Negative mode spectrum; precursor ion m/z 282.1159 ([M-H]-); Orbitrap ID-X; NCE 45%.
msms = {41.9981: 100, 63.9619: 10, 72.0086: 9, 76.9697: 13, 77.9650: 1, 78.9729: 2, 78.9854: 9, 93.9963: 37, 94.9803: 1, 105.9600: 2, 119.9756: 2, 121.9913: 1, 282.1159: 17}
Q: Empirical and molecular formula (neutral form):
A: C14H21NO3S
Q: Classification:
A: Prenol lipids / Monoterpenoids
Q: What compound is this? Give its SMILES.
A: CC(C)Cc1ccc(C(C)C(=O)NS(C)(=O)=O)cc1
Q: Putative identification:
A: reparixin
